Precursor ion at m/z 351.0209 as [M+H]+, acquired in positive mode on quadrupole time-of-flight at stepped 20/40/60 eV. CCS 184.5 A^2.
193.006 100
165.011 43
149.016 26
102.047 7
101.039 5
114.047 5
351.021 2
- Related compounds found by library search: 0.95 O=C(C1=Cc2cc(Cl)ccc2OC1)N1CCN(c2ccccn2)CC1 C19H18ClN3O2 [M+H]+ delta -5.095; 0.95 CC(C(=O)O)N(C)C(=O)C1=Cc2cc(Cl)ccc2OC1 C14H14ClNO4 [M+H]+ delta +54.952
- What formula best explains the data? C15H11ClN2O4S
- Identify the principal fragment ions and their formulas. 193.006 C10H6ClO2+; 165.011 C9H6ClO+; 149.016 C9H6Cl+; 114.047 C9H6+; 102.047 C8H6+; 101.039 C8H5+
- Elucidated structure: Clc1ccc2c(c1)C=C(C(=O)NCc1nc(C(=O)O)cs1)CO2
